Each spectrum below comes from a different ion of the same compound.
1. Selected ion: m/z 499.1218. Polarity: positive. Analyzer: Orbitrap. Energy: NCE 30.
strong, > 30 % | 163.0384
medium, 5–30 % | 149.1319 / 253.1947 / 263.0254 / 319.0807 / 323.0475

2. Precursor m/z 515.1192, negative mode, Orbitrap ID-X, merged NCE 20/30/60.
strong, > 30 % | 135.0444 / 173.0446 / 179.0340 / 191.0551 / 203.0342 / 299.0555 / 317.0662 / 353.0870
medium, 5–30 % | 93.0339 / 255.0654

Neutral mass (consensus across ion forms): 516.1251 from 499.1218 as [M+H-H2O]+, 516.1265 from 515.1192 as [M-H]-
- Elemental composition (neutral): C25H24O12
- Fragment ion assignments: from the [M+H-H2O]+ precursor, 319.0807 C16H15O7+, 163.0384 C9H7O3+
- Which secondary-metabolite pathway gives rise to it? Shikimates and Phenylpropanoids; Phenylpropanoids (C6-C3); Cinnamic acids and derivatives
- Structure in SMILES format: O=C(C=Cc1ccc(O)c(O)c1)OC1C(O)CC(OC(=O)C=Cc2ccc(O)c(O)c2)(C(=O)O)CC1O
- Can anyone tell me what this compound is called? 1,4-Dicaffeoylquinic acid
